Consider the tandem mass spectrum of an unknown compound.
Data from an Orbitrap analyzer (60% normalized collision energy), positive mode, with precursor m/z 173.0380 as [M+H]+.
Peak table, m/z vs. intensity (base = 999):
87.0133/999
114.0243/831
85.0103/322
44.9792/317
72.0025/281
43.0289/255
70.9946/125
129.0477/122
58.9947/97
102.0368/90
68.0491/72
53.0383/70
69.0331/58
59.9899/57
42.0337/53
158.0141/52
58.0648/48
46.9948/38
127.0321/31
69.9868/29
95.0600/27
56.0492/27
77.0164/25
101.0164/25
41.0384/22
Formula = C6H8N2O2S
Rdbe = 4
Groups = carboxylic acid; aniline nitrogen; thiazole
Smiles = CCc1nc(N)sc1C(=O)O
